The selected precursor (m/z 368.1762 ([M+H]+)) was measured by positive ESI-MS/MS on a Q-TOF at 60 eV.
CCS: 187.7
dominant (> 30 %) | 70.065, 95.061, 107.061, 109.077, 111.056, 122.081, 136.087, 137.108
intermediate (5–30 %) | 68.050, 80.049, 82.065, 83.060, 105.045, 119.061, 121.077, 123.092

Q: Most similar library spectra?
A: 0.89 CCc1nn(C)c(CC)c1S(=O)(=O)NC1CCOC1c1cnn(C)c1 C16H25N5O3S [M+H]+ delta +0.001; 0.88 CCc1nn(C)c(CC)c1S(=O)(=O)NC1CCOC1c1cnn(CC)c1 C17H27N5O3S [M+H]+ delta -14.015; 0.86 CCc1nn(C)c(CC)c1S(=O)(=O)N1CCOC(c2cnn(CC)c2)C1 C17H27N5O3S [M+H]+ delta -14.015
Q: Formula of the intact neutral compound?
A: C16H25N5O3S
Q: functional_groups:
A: sulfonamide; morpholine; pyrazole
Q: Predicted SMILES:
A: CCc1nn(C)c(CC)c1S(=O)(=O)N1CCOC(c2cnn(C)c2)C1
